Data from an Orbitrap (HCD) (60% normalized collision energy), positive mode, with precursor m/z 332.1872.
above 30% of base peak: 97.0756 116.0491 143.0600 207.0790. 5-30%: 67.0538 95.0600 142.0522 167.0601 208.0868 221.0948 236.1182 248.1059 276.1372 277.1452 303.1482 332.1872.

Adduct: [M+H]+
Formula: C20H21N5
Smiles: CCCc1cc(-n2ccnc2CC)n2ncc(-c3ccccc3)c2n1
